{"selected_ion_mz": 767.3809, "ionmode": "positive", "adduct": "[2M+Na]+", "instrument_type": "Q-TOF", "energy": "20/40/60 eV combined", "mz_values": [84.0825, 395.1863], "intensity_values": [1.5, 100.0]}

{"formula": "C20H25FN4O2", "smiles": "CC1(C)CC(NC(=O)N2CCC(c3cn[nH]c3)CC2)c2ccc(F)cc2O1", "name": "N-(7-fluoro-2,2-dimethyl-3,4-dihydro-2H-1-benzopyran-4-yl)-4-(1H-pyrazol-4-yl)piperidine-1-carboxamide"}
